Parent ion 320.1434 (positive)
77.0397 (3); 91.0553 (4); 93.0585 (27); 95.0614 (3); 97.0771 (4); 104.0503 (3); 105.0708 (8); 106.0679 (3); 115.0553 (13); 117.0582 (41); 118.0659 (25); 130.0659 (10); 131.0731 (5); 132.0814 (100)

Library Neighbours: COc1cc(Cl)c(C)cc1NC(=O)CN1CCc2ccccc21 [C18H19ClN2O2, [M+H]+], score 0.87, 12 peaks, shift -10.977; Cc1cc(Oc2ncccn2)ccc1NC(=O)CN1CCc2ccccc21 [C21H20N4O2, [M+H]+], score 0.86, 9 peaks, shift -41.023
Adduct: [M+H]+
Formula: C16H21N3O2S
Fragments: 132.0814 C9H10N+, 131.0731 C9H9N+, 130.0659 C9H8N+, 118.0659 C8H8N+, 117.0582 C8H7N+, 115.0553 C9H7+, 97.0771 C5H9N2+, 93.0585 C6H7N+
Groups: aniline nitrogen; sulfonamide; benzene ring; imidazole
Smiles: Cc1nc(S(=O)(=O)N(c2ccccc2)C2CCCC2)cn1C
Instrument: Bruker timsTOF Pro 2
Collision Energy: 60 eV
Ccs: 176.1
